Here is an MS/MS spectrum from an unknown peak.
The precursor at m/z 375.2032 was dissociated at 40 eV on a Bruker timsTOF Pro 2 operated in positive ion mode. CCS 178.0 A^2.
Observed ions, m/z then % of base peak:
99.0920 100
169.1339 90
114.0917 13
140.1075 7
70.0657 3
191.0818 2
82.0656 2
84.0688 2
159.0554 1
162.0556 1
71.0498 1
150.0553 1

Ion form [M+H]+; neutral M computed as 375.2032 - 1.0073 = 374.1959.
formula_candidates=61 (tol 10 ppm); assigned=C19H26N4O4; error=+1.4 ppm; rdbe=9
Fragment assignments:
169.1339 C9H17N2O+, loss of C10H10N2O3
140.1075 C8H14NO+, loss of C11H13N3O3
114.0917 C6H12NO+, loss of C13H15N3O3
99.0920 C5H11N2+, loss of C14H16N2O4
70.0657 C4H8N+, loss of C15H19N3O4
Verdict: COc1ccc(OCc2noc(CN3CCN(C(=O)C(C)C)CC3)n2)cc1 (formula C19H26N4O4).
